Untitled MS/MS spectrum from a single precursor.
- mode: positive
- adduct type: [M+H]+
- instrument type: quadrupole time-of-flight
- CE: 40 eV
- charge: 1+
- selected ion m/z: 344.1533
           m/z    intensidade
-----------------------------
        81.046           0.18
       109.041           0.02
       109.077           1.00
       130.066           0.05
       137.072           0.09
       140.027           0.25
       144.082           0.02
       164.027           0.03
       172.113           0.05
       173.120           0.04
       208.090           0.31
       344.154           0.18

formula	C19H22ClN3O
smiles	CCn1cc(CC(=O)N2CC3(CCCC3)c3cccc(Cl)c32)cn1
